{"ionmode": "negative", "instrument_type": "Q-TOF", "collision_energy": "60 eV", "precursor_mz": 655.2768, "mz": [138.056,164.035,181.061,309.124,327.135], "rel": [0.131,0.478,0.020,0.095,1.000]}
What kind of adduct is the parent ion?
[2M-H]-
What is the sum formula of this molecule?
C18H20N2O4
Best-matching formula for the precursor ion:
C36H39N4O8-
Unsaturation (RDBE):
10
Q: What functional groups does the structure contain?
amide, alcohol, benzene ring, pyridine
Can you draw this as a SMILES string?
Cc1cc(O)cc(=O)n1CC(=O)NC1c2ccccc2CCC1O
